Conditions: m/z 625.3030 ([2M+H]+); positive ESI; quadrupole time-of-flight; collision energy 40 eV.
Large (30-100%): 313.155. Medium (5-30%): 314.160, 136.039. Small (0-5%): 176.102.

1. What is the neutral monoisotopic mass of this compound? 312.1474
2. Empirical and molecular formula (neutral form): C18H20N2O3
3. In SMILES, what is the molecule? COc1cccc(C2CCCN2C(=O)c2ccc(=O)n(C)c2)c1
4. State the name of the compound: 5-[2-(3-methoxyphenyl)pyrrolidine-1-carbonyl]-1-methyl-1,2-dihydropyridin-2-one
